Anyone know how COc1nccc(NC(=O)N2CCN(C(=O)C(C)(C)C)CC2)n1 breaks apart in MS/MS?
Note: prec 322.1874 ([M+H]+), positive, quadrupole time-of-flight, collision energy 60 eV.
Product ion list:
intense [>30%] | 152.0458 109.0400 108.0560
moderate [5-30%] | 82.0295 81.0453 69.9931
faint [<5%] | 127.0504 120.0198 113.0715 95.0247 87.0924 83.0248
